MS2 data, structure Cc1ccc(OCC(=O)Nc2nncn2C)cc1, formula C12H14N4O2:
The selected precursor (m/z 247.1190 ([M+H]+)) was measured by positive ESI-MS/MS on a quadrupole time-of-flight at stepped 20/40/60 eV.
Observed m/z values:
LARGE [over 30%]: 91.0553 [C7H7+] 99.0676 [C3H7N4+] 111.0675 [C4H7N4+] 125.0468 [C4H5N4O+] 247.1204 [C12H15N4O2+] | MEDIUM [5 to 30%]: 97.0519 [C3H5N4+] 98.0595 121.0660 [C8H9O+] 139.0622 [C5H7N4O+] 140.0702 | SMALL [up to 5%]: 77.0395 [C6H5+] 82.0411 [C3H4N3+] 93.0710 [C7H9+]
